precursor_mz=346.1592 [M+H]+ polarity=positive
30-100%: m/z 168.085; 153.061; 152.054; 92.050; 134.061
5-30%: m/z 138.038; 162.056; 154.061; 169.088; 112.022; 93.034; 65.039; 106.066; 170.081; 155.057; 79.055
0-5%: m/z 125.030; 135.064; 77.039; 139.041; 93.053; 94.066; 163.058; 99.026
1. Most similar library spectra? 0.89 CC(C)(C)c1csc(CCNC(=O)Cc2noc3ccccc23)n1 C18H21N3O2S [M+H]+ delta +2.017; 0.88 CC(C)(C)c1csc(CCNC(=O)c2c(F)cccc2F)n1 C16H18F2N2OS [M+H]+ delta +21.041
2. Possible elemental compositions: C18H23N3O2S (+2.4 ppm), C17H28ClNO2S (-2.9 ppm), C11H23F3N5O2P (-6.4 ppm), C23H23NS (-9.3 ppm); 58 CHNOPSFCl formulas within 10 ppm
3. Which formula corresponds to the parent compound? C18H23N3O2S
4. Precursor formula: C18H24N3O2S+
5. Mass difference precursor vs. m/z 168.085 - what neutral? C9H10N2O2
6. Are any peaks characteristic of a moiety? 77.039 = phenyl
7. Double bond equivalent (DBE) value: 9
8. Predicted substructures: amide, benzene ring, thiazole
9. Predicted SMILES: CC(=O)Nc1cccc(C(=O)NCCc2nc(C(C)(C)C)cs2)c1
10. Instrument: Bruker timsTOF Pro 2
11. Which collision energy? 60 eV
12. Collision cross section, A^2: 188.4
